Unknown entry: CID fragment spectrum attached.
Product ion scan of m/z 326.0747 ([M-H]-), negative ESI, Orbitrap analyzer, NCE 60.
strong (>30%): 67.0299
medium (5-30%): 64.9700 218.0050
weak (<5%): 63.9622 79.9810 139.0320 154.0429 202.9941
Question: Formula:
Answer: C14H18ClN3O2S
Question: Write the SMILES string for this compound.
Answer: Cc1cc(S(=O)(=O)NCCCn2ccnc2)c(C)cc1Cl
